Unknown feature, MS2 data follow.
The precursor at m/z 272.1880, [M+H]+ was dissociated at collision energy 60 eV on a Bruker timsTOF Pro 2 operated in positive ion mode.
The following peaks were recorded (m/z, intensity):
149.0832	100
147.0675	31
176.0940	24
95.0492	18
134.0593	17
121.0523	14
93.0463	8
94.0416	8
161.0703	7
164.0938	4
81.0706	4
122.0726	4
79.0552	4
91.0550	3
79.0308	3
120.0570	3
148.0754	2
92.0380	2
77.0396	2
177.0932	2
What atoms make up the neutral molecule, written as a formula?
C15H21N5
Predicted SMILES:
CCc1nnc2ccc(NCCC3=CCCCC3)nn12
